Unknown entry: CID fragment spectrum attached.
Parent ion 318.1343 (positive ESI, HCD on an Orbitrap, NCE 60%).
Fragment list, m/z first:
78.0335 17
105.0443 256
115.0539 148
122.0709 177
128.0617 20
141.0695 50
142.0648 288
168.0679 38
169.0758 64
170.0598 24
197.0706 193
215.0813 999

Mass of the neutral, [M+H]+ basis: 318.1343 - 1.0073 = 317.1270 Da
Formula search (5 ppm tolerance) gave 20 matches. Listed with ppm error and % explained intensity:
C10H19N7O3S 0.0 ppm, 30%
C18H15N5O -2.0 ppm, 56%
C13H15F4N5 +2.1 ppm, 44%
C10H17ClFN9 -2.9 ppm, 43%
C9H23N3O7S +4.3 ppm, 56%
Coverage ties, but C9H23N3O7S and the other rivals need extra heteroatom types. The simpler C18H15N5O is right (-2.0 ppm; RDBE 14).
Fragment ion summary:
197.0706 C12H9N2O+, loss of C6H7N3
169.0758 C11H9N2+, loss of C7H7N3O
168.0679 C11H8N2+, loss of C7H8N3O
122.0709 C6H8N3+, loss of C12H8N2O
105.0443 C6H5N2+, loss of C12H11N3O
Taken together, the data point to O=C(NN=Cc1cccnc1)c1[nH]nc2c1CCc1ccccc1-2 (C18H15N5O).
